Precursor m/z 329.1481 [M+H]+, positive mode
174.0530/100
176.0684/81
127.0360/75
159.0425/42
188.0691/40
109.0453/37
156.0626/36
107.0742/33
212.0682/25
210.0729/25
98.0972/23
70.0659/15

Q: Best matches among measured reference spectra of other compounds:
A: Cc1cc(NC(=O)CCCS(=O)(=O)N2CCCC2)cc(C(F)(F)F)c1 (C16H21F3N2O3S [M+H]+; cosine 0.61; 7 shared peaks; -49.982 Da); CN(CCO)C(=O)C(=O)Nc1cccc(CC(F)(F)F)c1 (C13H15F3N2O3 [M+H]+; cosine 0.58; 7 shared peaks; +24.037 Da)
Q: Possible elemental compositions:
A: C16H19F3N2O2 (+2.9 ppm), C14H24N4OS2 (+5.1 ppm), C13H26ClFN2O2S (+6.3 ppm), C21H19F3 (-9.3 ppm); 50 CHNOPSFCl formulas within 10 ppm
Q: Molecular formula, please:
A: C16H19F3N2O2
Q: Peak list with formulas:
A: 212.0682 C11H9F3N+, 210.0729 C11H10F2NO+, 188.0691 C9H9F3N+, 176.0684 C8H9F3N+, 174.0530 C8H7F3N+, 159.0425 C8H6F3+, 127.0360 C7H5F2+, 98.0972 C6H12N+
Q: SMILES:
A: CCN1CC(C(=O)Nc2ccc(C)c(C(F)(F)F)c2)CCC1=O
Q: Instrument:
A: Bruker timsTOF Pro 2
Q: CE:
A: 60 eV
Q: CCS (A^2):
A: 179.9
